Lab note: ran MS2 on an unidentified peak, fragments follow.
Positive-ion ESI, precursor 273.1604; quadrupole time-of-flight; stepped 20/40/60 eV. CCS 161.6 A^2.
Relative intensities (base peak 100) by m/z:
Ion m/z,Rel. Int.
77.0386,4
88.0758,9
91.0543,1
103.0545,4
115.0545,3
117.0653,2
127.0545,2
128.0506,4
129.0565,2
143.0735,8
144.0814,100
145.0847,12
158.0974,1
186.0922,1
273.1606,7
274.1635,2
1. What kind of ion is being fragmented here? [M+H]+
2. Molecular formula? C16H20N2O2
3. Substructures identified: amide; benzene ring; indole; morpholine
4. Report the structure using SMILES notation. Cn1cc(CCC(=O)N2CCOCC2)c2ccccc21
